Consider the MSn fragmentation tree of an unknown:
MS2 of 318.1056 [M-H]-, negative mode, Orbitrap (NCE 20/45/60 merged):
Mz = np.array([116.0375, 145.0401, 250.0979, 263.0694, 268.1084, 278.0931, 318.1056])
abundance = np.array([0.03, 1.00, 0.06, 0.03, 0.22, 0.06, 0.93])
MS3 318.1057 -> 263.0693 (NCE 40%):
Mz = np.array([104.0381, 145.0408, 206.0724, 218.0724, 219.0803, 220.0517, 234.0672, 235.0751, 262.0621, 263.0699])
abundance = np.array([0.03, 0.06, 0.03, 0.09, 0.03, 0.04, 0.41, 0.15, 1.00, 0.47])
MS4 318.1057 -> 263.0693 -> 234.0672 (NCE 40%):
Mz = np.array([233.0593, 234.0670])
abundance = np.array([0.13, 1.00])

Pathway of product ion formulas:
C16H14F2N3O2- -(CH5F2)-> C15H9N3O2- -(CHO)-> C14H8N3O-
Q: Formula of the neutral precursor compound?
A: C16H15F2N3O2
Q: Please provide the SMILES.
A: O=C(c1cc2ccncc2c(=O)[nH]1)N1CCC2(CC1)CC2(F)F
